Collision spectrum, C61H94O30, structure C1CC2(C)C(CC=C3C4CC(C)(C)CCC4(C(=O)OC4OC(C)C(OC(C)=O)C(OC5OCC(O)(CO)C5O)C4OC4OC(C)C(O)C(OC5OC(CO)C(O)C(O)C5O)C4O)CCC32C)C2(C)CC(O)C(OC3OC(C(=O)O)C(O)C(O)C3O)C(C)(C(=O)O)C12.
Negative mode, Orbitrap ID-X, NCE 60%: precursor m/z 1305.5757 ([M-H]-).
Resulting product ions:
| m/z | rel. int. | ion |
|---|---|---|
| 71.0135 | 57 | C3H3O2- |
| 72.9927 | 100 | C2HO3- |
| 73.0291 | 32 | C3H5O2- |
| 85.0291 | 87 | C4H5O2- |
| 101.0240 | 31 | C4H5O3- |
| 113.0241 | 73 | C5H5O3- |
